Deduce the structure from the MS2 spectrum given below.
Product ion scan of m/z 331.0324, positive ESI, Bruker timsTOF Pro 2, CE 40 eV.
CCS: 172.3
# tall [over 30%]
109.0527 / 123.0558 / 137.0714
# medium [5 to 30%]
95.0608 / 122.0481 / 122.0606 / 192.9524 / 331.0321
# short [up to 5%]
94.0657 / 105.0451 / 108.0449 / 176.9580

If [M+H]+ is correct, the neutral compound is 331.0324 - 1.0073 = 330.0251 Da.
Formula: C13H12ClFN2O3S, +3.0 ppm, RDBE 8 (one of 121 candidates at 10 ppm).
Identify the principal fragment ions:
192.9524 C6H3ClFO2S+, loss of C7H10N2O
137.0714 C7H9N2O+, loss of C6H4ClFO2S
123.0558 C6H7N2O+, loss of C7H6ClFO2S
122.0606 C7H8NO+, loss of C6H5ClFNO2S
108.0449 C6H6NO+, loss of C7H7ClFNO2S
105.0451 C6H5N2+, loss of C7H8ClFO3S
95.0608 C5H7N2+, loss of C8H6ClFO3S
Likely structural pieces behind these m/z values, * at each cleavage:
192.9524 *S(=O)(=O)c1ccc(F)cc1Cl
137.0714 *NCc1ccc(OC)nc1
123.0558 *NCc1ccc(O*)nc1
122.0606 *Cc1ccc(OC)nc1
Answer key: 2-chloro-4-fluoro-N-[(6-methoxypyridin-3-yl)methyl]benzene-1-sulfonamide (C13H12ClFN2O3S); SMILES COc1ccc(CNS(=O)(=O)c2ccc(F)cc2Cl)cn1
